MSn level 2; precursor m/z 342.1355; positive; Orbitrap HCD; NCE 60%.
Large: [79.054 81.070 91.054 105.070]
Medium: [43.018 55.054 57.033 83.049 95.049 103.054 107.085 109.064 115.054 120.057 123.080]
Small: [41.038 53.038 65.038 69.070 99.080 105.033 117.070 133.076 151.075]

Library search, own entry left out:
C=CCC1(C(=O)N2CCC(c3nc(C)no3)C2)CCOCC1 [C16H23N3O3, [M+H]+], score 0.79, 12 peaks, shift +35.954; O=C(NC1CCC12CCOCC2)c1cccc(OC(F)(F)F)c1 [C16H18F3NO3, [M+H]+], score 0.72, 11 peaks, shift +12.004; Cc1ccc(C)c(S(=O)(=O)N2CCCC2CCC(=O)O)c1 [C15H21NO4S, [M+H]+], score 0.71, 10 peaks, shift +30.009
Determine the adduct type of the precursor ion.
[M+H]+
Deduce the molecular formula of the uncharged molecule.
C16H23NO5S
Top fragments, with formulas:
105.070 C8H9+, 81.070 C6H9+, 79.054 C6H7+
In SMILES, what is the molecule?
O(C)c1ccc(S(=O)(=O)NC(=O)C2CCCOCC2)c(C)c1C
